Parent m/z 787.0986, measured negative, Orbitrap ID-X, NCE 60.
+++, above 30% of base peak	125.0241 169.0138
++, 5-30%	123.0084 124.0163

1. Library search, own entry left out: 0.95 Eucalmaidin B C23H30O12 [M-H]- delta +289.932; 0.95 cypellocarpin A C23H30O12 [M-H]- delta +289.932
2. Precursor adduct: [M-H]-
3. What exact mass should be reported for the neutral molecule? 788.1072
4. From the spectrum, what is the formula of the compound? C34H28O22
5. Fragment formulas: 169.0138 C7H5O5-, 125.0241 C6H5O3-, 124.0163 C6H4O3-, 123.0084 C6H3O3-
6. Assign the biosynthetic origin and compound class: Shikimates and Phenylpropanoids / Phenolic acids (C6-C1)
7. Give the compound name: 1,2,4,6-tetragalloylglucose
8. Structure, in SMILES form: O=C(OCC1OC(OC(=O)c2cc(O)c(O)c(O)c2)C(OC(=O)c2cc(O)c(O)c(O)c2)C(O)C1OC(=O)c1cc(O)c(O)c(O)c1)c1cc(O)c(O)c(O)c1
